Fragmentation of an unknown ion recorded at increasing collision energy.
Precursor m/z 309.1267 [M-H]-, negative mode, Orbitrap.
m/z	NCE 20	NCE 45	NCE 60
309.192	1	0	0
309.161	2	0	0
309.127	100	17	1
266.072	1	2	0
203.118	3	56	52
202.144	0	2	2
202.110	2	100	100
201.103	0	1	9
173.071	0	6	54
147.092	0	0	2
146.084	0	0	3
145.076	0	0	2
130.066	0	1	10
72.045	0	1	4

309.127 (C15H21N2O3S-) rules the low-energy spectrum, and 202.110 (C12H14N2O-) rules the high-energy one.
formula: C15H22N2O3S
smiles: CCC(=O)N1CCCc2cc(NS(=O)(=O)C(C)C)ccc21
